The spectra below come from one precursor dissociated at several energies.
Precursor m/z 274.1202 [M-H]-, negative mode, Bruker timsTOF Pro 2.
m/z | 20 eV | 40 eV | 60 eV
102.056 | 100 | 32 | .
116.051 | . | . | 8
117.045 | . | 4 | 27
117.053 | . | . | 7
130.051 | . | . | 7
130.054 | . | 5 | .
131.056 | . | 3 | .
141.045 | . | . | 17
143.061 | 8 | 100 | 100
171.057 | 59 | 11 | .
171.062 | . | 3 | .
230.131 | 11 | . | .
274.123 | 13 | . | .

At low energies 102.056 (C4H8NO2-) dominates the spectrum; 143.061 (C9H7N2-) does so at high energies.
1. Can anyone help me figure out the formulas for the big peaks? 230.131 C13H16N3O-; 171.057 C10H7N2O-; 143.061 C9H7N2-; 117.045 C7H5N2-; 102.056 C4H8NO2-
2. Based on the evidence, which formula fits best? C14H17N3O3
3. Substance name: 2-[3-(1H-1,3-benzodiazol-2-yl)-N-methylpropanamido]propanoic acid
4. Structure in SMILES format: CC(C(=O)O)N(C)C(=O)CCc1nc2ccccc2[nH]1
